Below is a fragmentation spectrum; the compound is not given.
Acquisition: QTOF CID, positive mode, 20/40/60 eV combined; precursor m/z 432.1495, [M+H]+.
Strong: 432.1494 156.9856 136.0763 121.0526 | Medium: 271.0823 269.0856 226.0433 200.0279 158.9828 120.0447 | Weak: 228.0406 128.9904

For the [M+H]+ case the neutral comes to 432.1495 - 1.0073 = 431.1422 Da.
Even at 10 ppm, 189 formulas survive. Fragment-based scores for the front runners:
C20H22FN5O3S -1.2 ppm, 100%
C14H23FN9O2PS +1.2 ppm, 100%
C20H28ClFNO4P -1.5 ppm, 100%
C23H21N5O2S +1.5 ppm, 99%
C22H23ClFN3O3 +2.4 ppm, 100%
Same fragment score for C22H23ClFN3O3 and C20H22FN5O3S; reported formula C22H23ClFN3O3 (error +2.4 ppm, RDBE 12).
Proposed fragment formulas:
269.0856 C13H15ClFN2O+, loss of C9H9NO2
226.0433 C11H10ClFNO+, loss of C11H14N2O2
200.0279 C9H8ClFNO+, loss of C13H16N2O2
156.9856 C7H3ClFO+, loss of C15H21N3O2
128.9904 C6H3ClF+, loss of C16H21N3O3
120.0447 C7H6NO+, loss of C15H18ClFN2O2
Everything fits COc1ccccc1N1CCC(N2CCN(C(=O)c3c(F)cccc3Cl)CC2)C1=O, a C22H23ClFN3O3 molecule.
